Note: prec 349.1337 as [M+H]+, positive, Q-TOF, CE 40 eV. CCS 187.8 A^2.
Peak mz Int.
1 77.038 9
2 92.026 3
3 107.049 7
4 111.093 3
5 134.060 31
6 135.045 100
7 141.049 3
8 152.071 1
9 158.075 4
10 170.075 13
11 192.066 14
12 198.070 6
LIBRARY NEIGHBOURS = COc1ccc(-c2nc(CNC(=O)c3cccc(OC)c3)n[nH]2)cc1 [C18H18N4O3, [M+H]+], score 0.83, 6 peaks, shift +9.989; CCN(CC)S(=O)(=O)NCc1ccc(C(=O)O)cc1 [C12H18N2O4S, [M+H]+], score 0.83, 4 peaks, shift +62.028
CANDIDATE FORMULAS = C18H21ClF4 (-1.1 ppm), C16H20N4O3S (+2.3 ppm), C15H25ClN2O3S (-2.9 ppm), C12H20N4O8 (-4.9 ppm), C19H22FO3P (-7.6 ppm); 86 CHNOPSFCl formulas within 10 ppm
FORMULA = C16H20N4O3S
RDBE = 9
SMILES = [nH]1nc(SCC(=O)NC(=O)c2ccc(OC)cc2)nc1C(C)(C)C
